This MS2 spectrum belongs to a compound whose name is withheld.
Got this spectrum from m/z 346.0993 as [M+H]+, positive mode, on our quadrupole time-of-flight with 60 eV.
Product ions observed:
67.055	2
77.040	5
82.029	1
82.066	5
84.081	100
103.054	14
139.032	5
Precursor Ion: C14H21ClN3O3S+
Formula: C14H20ClN3O3S
Groups: sulfonamide; urea; benzene ring; piperidine; aryl chloride
Smiles: NS(=O)(=O)C1CCCN(C(=O)NCCc2cccc(Cl)c2)C1
